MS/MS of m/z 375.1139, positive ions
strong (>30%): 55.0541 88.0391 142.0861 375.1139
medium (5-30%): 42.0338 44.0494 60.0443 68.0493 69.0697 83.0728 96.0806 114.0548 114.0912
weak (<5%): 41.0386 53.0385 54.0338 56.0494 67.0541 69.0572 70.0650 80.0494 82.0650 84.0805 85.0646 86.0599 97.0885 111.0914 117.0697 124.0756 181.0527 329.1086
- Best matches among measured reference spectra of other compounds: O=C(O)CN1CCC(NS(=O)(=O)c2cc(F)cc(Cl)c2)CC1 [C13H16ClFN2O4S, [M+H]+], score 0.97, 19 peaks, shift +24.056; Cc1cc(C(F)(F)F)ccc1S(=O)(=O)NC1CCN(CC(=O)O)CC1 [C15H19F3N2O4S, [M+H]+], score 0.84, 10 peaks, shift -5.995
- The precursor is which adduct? [M+H]+
- Anyone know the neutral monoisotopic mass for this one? 374.1067
- Candidate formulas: C16H23ClN2O4S (-0.2 ppm), C13H25F2N2O2PS2 (+0.8 ppm), C9H18Cl2F2N10 (+1.4 ppm), C10H15F5N8S (+1.5 ppm), C9H14F4N8O4 (-2.1 ppm); 68 CHNOPSFCl formulas within 5 ppm
- Deduce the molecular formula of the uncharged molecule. C16H23ClN2O4S
- What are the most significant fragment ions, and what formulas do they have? 142.0861 C7H12NO2+; 88.0391 C3H6NO2+; 55.0541 C4H7+
- RDB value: 6
- Can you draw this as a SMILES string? CC(C)c1ccc(Cl)c(S(=O)(=O)NC2CCN(CC(=O)O)CC2)c1
- Which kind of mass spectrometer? Orbitrap ID-X, MSn scans merged into one pseudo-MS2
- Collision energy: NCE 20/30/40/60 merged
